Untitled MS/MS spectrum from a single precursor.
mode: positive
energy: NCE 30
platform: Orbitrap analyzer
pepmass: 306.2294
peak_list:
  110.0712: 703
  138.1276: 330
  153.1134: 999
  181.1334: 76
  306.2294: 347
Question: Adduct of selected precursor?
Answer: [M+H]+
Question: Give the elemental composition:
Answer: C16H27N5O
Question: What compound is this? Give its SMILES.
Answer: CN(Cc1nnc2n1CCC2)C(=O)NC1CCCCCCC1
